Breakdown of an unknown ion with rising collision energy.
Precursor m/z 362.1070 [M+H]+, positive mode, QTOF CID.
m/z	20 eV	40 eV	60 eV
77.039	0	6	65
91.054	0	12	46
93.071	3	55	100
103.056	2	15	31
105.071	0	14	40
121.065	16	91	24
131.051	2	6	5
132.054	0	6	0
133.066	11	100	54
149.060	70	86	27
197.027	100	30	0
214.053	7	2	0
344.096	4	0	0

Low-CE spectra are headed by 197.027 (C9H9O3S+); high-CE spectra are headed by 93.071 (C7H9+).
Exercise: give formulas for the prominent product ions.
197.027 C9H9O3S+, 149.060 C9H9O2+, 133.066 C9H9O+, 121.065 C8H9O+, 105.071 C8H9+, 103.056 C8H7+, 93.071 C7H9+, 91.054 C7H7+
Which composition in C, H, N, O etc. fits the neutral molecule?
C18H19NO5S
Structure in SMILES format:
O1c2ccc(S(=O)(=O)NCc3ccccc3CC(=O)O)cc2CC1C
So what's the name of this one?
2-{2-[(2-methyl-2,3-dihydro-1-benzofuran-5-sulfonamido)methyl]phenyl}acetic acid
